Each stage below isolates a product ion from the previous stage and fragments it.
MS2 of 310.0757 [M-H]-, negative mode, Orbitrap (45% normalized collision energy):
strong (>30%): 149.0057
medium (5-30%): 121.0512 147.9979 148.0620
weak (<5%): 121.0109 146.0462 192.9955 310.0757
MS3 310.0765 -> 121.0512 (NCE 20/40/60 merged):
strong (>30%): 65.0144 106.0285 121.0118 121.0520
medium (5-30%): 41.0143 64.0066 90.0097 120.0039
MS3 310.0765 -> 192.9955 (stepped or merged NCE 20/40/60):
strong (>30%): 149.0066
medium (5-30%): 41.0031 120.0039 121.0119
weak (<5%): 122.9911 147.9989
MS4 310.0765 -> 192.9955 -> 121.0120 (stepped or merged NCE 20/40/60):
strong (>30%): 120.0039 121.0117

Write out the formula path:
C15H12N5OS- -(C10H7NOS)-> C5H5N4-
Molecular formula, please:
C15H13N5OS
Propose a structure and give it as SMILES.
c1cc(-c2csc(CNc3ncnc4c3cnn4C)c2)co1
